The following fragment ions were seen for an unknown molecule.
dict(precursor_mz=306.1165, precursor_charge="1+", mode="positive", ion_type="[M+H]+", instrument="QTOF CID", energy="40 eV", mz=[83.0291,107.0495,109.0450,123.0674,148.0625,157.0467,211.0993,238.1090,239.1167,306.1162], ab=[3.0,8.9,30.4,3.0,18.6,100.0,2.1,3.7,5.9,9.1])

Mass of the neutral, [M+H]+ basis: 306.1165 - 1.0073 = 305.1092 Da
Elemental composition C14H13F2N5O (+1.3 ppm, RDBE 10), picked from 37 formulas within 10 ppm.
Interpreting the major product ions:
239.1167 C13H13N5+, loss of CHF2O
238.1090 C13H12N5+, loss of CH2F2O
157.0467 C8H7F2O+, loss of C6H7N5
109.0450 C7H6F+, loss of C7H8FN5O
107.0495 C7H7O+, loss of C7H7F2N5
Fragment-to-structure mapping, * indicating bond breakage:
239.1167 *c1cccc(CN(C)c2ncnc3[nH]ncc23)c1
238.1090 *c1cccc(CN(C)c2ncnc3[nH]ncc23)c1
157.0467 *Cc1cccc(OC(F)F)c1
107.0495 *Cc1cccc(O*)c1
Pretty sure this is N-{[3-(difluoromethoxy)phenyl]methyl}-N-methyl-1H-pyrazolo[3,4-d]pyrimidin-4-amine, C14H13F2N5O, SMILES CN(Cc1cccc(OC(F)F)c1)c1ncnc2[nH]ncc12.
